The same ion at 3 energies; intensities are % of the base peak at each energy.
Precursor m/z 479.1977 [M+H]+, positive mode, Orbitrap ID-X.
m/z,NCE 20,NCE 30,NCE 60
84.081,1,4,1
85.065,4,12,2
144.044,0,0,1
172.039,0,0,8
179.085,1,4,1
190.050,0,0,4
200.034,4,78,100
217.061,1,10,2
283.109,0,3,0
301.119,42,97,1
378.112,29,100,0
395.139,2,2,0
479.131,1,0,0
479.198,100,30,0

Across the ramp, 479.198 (C30H27N2O4+) is the base peak at the low end and 200.034 (C11H6NO3+) at the high end.
{"formula": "C30H26N2O4", "smiles": "O=C(NCC1CCCO1)c1cccc(N2C(=O)C3C4c5ccccc5C(c5ccccc54)C3C2=O)c1"}
